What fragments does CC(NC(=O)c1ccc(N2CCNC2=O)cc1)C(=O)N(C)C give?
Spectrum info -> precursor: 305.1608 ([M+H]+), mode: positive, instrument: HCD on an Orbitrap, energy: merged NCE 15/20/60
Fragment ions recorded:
189.066 100 C10H9N2O2+
260.103 62 C13H14N3O3+
46.065 18 C2H8N+
105.057 9 C7H7N+
161.071 8 C9H9N2O+
232.108 5 C12H14N3O2+
118.065 3 C8H8N+
91.054 3
137.047 3
